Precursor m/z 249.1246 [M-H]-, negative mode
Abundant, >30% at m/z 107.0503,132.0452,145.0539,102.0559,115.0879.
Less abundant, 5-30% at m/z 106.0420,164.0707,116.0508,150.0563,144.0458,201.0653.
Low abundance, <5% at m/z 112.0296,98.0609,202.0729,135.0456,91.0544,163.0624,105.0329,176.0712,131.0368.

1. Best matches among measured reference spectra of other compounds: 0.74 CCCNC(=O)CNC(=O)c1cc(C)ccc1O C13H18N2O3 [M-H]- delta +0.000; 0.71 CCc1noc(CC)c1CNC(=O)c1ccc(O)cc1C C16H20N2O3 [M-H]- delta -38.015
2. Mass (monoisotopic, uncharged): 250.1317
3. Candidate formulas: C13H18N2O3 (+0.5 ppm), C10H19FN2O4 (-4.0 ppm), C7H19N6O2P (+4.7 ppm), C13H21ClF2 (+7.6 ppm), C11H15FN6 (-9.4 ppm); 9 CHNOPSFCl formulas within 10 ppm
4. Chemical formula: C13H18N2O3
5. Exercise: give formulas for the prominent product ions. 145.0539 C9H7NO-, 132.0452 C8H6NO-, 107.0503 C7H7O-
6. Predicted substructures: amide; phenol; benzene ring
7. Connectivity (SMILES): CCC(NC(=O)c1cccc(C)c1O)C(=O)NC
8. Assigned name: 2-[(2-hydroxy-3-methylphenyl)formamido]-N-methylbutanamide
9. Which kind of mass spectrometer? Bruker timsTOF Pro 2
10. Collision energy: 40 eV
11. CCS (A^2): 159.8
